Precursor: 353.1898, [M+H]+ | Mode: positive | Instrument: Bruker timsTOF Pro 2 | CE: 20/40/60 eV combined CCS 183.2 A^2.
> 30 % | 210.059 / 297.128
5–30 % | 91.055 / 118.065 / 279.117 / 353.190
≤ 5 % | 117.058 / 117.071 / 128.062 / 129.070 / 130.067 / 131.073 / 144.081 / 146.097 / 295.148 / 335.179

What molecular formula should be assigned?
C18H28N2O3S
Are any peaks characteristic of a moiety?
91.055 = benzyl/tropylium
Suggested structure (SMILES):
c1(N2CCCS2(=O)=O)cccc(CNC2CC(C)(C)OC2(C)C)c1
